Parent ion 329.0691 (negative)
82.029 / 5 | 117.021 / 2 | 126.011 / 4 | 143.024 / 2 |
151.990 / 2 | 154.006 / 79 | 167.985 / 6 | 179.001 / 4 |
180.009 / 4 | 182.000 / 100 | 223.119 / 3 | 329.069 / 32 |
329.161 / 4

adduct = [M-H]-
neutral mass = 330.0771
formula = C17H15ClN2O3
smiles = CC(NC(=O)Cn1c(=O)oc2ccc(Cl)cc21)c1ccccc1
instrument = Orbitrap ID-X
collision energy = merged NCE 20/30/60
